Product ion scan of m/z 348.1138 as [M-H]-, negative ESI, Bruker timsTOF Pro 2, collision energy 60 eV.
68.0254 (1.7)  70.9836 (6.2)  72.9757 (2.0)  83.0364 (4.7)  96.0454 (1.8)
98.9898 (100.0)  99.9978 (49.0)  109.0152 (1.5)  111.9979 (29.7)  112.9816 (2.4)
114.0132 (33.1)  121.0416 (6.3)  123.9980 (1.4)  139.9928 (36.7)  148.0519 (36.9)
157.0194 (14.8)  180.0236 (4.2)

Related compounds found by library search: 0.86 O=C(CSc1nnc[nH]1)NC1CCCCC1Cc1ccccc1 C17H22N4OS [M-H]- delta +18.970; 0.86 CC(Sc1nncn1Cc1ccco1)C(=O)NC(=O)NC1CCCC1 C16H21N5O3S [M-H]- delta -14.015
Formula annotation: C15H19N5O3S
Fragmentation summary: 148.0519 C7H6N3O-, 139.9928 C4H2N3OS-, 99.9978 C2H2N3S-
Name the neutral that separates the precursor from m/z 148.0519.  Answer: C8H12N2O2S
Any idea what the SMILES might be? O=C(CSc1nncn1Cc1ccco1)NC(=O)NC1CCCC1
